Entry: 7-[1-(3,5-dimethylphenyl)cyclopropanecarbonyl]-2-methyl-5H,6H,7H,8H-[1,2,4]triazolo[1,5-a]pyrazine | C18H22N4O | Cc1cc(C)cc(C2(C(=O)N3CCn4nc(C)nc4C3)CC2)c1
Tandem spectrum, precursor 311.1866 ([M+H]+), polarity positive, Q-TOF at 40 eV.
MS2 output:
<pre>
- 91.055 Th / 5
- 105.071 Th / 19
- 117.071 Th / 11
- 119.086 Th / 13
- 128.062 Th / 4
- 129.070 Th / 8
- 130.078 Th / 30
- 137.083 Th / 6
- 143.086 Th / 9
- 145.102 Th / 100
- 157.102 Th / 5
- 283.193 Th / 4
</pre>
